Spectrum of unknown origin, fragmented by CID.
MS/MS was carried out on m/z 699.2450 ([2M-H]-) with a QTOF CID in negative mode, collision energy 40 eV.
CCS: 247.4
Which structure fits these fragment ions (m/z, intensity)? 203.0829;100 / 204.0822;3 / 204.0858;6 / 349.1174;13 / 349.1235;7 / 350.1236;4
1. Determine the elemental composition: C20H18N2O4
2. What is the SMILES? O=C(O)C(Cc1c[nH]c2ccccc12)NC(=O)C1COc2ccccc21
